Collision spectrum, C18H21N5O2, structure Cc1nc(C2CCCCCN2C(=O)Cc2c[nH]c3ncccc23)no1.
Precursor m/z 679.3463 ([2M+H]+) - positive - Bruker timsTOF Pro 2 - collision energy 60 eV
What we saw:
m_z: 98.0971 rel_int: 100
m_z: 182.1294 rel_int: 76
m_z: 131.0611 rel_int: 65
m_z: 340.1775 rel_int: 58
m_z: 256.1447 rel_int: 15
m_z: 159.0559 rel_int: 12
